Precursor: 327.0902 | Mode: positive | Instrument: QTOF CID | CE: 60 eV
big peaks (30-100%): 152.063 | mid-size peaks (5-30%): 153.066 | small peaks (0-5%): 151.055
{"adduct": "[M+H]+", "formula": "C18H15ClN2O2", "groups": "amide; benzene ring; aryl chloride", "smiles": "Cc1noc(C)c1NC(=O)c1cc(-c2ccccc2)ccc1Cl"}
